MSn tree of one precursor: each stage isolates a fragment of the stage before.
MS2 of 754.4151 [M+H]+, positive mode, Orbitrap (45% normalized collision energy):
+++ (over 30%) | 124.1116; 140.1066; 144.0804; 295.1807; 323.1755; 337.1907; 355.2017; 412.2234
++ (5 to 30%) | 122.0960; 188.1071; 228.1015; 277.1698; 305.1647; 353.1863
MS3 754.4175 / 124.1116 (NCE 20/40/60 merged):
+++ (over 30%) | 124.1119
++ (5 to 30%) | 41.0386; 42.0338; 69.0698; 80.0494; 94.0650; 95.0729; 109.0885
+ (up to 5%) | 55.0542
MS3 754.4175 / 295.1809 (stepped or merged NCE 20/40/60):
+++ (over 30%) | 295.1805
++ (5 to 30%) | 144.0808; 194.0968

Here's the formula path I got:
C43H56N5O7+, minus C35H42N4O7 gives C8H14N+
C43H56N5O7+, minus C24H33N3O6 gives C19H23N2O+
Formula	C43H55N5O7
Class	Alkaloids and derivatives > Vinca alkaloids
Smiles	CCC1(O)CC2CN(CCc3c([nH]c4ccccc34)C(C(=O)OC)(c3cc4c(cc3OC)N(C)C3C(O)(C(N)=O)C(O)C5(CC)C=CCN6CCC43C65)C2)C1
Name	Desacetylvinblastine amide
